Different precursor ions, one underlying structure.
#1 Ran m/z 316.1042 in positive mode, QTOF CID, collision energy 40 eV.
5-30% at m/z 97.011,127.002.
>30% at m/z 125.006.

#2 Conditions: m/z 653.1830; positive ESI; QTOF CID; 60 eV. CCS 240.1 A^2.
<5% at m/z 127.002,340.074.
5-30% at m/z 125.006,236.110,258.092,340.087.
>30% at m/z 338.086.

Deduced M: 315.0969 from 316.1042 as [M+H]+; 315.0969 from 653.1830 as [2M+Na]+.
Question: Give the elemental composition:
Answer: C14H21NO3S2
Question: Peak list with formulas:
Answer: from the [M+H]+ precursor, 125.006 C6H5OS+; 97.011 C5H5S+
Question: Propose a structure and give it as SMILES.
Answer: Cc1cscc1C(=O)N(C)C1CCCCC1S(C)(=O)=O
